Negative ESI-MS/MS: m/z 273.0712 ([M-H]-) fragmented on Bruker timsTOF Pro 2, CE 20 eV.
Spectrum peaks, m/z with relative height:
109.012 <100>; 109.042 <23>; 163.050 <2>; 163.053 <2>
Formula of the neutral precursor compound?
C14H14N2O2S
Main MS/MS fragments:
109.042 C5H5N2O-; 109.012 C6H5S-
Any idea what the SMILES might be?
S(c1ccccc1)C(C)C(=O)Nc1ncccc1O
Which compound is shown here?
N-(3-hydroxypyridin-2-yl)-2-(phenylsulfanyl)propanamide
